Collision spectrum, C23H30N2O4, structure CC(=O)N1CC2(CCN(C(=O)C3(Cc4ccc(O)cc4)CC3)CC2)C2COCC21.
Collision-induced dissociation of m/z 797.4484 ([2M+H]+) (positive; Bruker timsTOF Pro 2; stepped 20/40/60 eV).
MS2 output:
175.0765 5 C11H11O2+
251.1389 9 C13H19N2O3+
399.2295 100 C23H31N2O4+
CCS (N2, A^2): 273.7
